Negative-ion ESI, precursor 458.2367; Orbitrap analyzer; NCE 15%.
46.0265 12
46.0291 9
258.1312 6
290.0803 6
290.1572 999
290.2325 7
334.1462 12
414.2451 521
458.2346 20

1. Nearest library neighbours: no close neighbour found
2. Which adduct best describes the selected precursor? [M-H]-
3. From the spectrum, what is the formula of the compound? C26H37NO4S
4. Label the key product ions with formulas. 290.1572 C17H24NOS-
5. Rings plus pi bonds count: 9
6. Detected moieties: carboxylic acid; amide; methoxy; thiophene
7. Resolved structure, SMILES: COC1CCC(N(C(=O)C2CCC(C)CC2)c2cc(C3=CCCCC3)sc2C(=O)O)CC1
